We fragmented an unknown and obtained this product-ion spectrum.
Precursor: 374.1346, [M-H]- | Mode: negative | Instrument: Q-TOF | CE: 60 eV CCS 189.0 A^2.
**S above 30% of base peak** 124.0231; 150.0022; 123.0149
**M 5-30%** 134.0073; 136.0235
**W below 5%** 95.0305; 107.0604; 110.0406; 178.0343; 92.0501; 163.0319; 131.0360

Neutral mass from [M-H]-: 374.1346 + 1.0073 = 375.1419 Da.
Formula: C19H22FN3O2S, +0.5 ppm, RDBE 10 (one of 98 candidates at 10 ppm).
Product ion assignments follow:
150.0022 C7H4NOS-, loss of C12H17FN2O
134.0073 C7H4NS-, loss of C12H17FN2O2
124.0231 C6H6NS-, loss of C13H15FN2O2
123.0149 C6H5NS-, loss of C13H16FN2O2
Proposed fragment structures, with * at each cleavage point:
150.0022 *Sc1ccccc1NC(*)=O
134.0073 *CSc1ccccc1N*
124.0231 *Nc1ccccc1S*
123.0149 *Nc1ccccc1S*
The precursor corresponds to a C19H22FN3O2S species with structure CC(C)N(CC(=O)Nc1ccccc1SCC(N)=O)c1ccc(F)cc1.
